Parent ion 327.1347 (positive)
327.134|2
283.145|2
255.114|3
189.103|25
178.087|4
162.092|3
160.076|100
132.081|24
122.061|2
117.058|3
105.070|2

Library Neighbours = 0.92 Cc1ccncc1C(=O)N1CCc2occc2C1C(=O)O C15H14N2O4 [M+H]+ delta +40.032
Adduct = [M+H]+
Formula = C18H18N2O4
Precursor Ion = C18H19N2O4+
Groups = carboxylic acid; amide; pyridine; furan
Name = 5-(6-cyclopropyl-2-methylpyridine-3-carbonyl)-4H,5H,6H,7H-furo[3,2-c]pyridine-4-carboxylic acid
Smiles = Cc1nc(C2CC2)ccc1C(=O)N1CCc2occc2C1C(=O)O
Instrument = Bruker timsTOF Pro 2
Collision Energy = 40 eV
Ccs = 177.7
